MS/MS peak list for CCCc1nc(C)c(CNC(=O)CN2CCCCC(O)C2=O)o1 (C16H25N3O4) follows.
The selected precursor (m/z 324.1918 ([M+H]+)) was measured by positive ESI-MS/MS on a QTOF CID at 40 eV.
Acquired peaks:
strong (>30%): 96.0448 [C5H6NO+] 138.0917 [C8H12NO+]
medium (5-30%): 110.0604 [C6H8NO+] 114.0919 [C6H12NO+] 142.0867 [C7H12NO2+]
weak (<5%): 85.0648 [C5H9O+] 126.0917 [C7H12NO+] 170.0822 [C8H12NO3+]
Ion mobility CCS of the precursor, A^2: 172.3
